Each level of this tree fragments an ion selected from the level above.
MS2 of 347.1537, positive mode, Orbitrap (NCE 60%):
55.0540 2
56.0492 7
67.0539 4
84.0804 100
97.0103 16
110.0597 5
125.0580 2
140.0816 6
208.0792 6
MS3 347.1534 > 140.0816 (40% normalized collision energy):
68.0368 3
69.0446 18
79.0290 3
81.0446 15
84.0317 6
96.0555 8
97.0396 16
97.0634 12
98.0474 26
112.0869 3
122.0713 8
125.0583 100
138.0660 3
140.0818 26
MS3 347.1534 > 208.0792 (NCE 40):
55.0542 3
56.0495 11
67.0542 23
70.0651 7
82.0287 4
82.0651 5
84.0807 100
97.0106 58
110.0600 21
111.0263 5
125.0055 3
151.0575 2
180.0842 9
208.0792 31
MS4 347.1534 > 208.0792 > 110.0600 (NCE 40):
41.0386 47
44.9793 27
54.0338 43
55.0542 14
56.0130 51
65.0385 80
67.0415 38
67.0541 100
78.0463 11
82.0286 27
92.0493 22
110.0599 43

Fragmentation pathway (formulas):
C17H23N4O2S+ -(C11H13NOS)-> C6H10N3O+
C17H23N4O2S+ -(C6H9N3O)-> C11H14NOS+ -(C5H6S)-> C6H8NO+
1. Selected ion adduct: [M+H]+
2. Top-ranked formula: C17H22N4O2S
3. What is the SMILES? CN(C)c1nccnc1OC1CCCN(C(=O)Cc2cccs2)C1
